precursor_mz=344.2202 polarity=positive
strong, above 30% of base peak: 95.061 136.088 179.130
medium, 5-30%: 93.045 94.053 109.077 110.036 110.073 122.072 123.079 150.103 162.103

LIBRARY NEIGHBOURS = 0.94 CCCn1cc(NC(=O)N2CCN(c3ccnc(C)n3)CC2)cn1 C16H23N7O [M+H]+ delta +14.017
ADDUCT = [M+H]+
CANDIDATE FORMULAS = C17H25N7O (+2.5 ppm), C13H30FN3O6 (+3.1 ppm), C21H29NO3 (-5.3 ppm), C13H31ClFN5O2 (-6.1 ppm), C16H29N3O5 (+6.4 ppm); 23 CHNOPSFCl formulas within 10 ppm
FORMULA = C17H25N7O
FRAGMENTS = 179.130 C9H15N4+; 136.088 C7H10N3+; 109.077 C6H9N2+; 95.061 C5H7N2+; 93.045 C5H5N2+
SMILES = C(C(C)C)n1cc(NC(=O)N2CCN(c3ccnc(C)n3)CC2)cn1
INSTRUMENT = Bruker timsTOF Pro 2
COLLISION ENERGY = 60 eV
CCS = 184.2
